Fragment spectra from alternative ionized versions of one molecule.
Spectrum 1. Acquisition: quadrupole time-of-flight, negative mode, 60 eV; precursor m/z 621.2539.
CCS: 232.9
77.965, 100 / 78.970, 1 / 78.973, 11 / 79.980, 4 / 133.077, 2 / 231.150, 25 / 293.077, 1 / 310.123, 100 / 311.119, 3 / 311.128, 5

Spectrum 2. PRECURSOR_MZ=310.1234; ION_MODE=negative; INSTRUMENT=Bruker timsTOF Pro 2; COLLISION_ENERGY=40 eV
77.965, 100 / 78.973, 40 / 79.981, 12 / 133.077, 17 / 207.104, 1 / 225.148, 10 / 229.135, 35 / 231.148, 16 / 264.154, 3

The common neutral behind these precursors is 311.1306 from 621.2539 as [2M-H]-; 311.1307 from 310.1234 as [M-H]-.
FORMULA: C14H21N3O3S
FRAGMENTS: from the [M-H]- precursor, 231.148 C14H19N2O-; 229.135 C14H17N2O-; 133.077 C8H9N2-; 78.973 HNO2S-; 77.965 NO2S-
SMILES: CCC(CC)C(=O)Nc1ccc2c(c1)N(S(N)(=O)=O)CC2
